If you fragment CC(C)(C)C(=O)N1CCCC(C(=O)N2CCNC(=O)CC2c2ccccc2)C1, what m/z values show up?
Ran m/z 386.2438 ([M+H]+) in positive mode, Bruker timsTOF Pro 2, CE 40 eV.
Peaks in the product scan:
30-100%: [84.0810 112.0757 131.0494 155.1182 168.1386 174.0921 191.1183 196.1335 302.1858]
5-30%: [126.0917 154.1343 173.1071 198.1241 238.1925]
